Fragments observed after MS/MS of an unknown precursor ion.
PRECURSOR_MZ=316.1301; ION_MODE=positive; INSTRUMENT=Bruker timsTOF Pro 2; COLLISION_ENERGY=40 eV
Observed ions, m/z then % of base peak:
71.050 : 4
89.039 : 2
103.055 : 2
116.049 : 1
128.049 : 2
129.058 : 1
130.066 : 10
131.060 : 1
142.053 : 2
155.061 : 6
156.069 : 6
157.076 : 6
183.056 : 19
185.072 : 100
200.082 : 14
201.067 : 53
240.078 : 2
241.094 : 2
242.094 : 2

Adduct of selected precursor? [M+H]+
Neutral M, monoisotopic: 315.1219
Annotated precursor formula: C16H18N3O4+
Identify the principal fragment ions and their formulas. 201.067 C11H9N2O2+; 200.082 C11H10N3O+; 185.072 C11H9N2O+; 183.056 C11H7N2O+; 130.066 C9H8N+
Formula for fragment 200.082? C11H10N3O+
Interpret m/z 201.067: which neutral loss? C5H9NO2
Candidate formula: C16H17N3O4
What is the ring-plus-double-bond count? 10
Anyone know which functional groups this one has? carboxylic acid; amide; benzene ring; pyrazole
Suggested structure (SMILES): O=C(O)c1ccn(-c2cccc(CNC(=O)C3CCCO3)c2)n1
